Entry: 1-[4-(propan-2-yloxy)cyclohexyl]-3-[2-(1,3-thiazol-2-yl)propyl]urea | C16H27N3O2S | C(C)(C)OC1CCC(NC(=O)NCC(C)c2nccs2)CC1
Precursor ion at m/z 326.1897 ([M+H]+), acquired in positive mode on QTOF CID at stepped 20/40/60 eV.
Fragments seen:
81.070 (22)
98.007 (16)
98.097 (9)
99.014 (8)
109.046 (6)
114.038 (80)
123.093 (87)
126.038 (65)
143.065 (100)
149.077 (7)
158.155 (38)
166.104 (12)
169.044 (90)
171.040 (6)
326.190 (14)
